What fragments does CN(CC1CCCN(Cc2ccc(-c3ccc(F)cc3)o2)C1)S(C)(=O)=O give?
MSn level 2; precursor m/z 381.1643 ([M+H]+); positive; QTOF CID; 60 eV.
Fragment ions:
> 30 %: m/z 175.0558 146.0531 127.0547 147.0605
5–30 %: m/z 123.0244 145.0451 95.0300
≤ 5 %: m/z 155.0614
